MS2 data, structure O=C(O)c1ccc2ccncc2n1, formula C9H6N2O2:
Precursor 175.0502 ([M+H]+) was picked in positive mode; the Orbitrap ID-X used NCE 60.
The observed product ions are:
intense: [96.0446 104.0498 131.0609]
moderate: [51.0230 77.0387 78.0340 95.0494 105.0451 129.0453 147.0559]
faint: [53.0387 92.0497 120.0448]
